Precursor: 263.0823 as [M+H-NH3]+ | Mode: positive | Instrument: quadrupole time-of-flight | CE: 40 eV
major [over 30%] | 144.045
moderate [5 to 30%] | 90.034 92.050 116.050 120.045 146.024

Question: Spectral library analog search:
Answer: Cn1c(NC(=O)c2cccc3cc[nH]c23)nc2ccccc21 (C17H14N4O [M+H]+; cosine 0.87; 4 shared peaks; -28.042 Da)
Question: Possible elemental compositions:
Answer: C9H13N9S (+0.4 ppm), C16H13N3O2 (+2.9 ppm), C11H14ClN7 (+5.9 ppm), C8H18ClN7S (-6.2 ppm); 24 CHNOPSFCl formulas within 10 ppm
Question: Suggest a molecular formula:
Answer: C16H13N3O2
Question: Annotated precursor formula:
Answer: C16H11N2O2+
Question: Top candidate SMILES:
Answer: O=C(Nc1ccccc1C(N)=O)c1c[nH]c2ccccc12
Question: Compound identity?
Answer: N-(2-carbamoylphenyl)-1H-indole-3-carboxamide
